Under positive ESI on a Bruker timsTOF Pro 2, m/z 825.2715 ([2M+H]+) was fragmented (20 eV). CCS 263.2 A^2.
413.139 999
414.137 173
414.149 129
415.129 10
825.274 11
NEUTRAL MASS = 412.1318
FORMULA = C19H20N6O3S
RDBE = 13
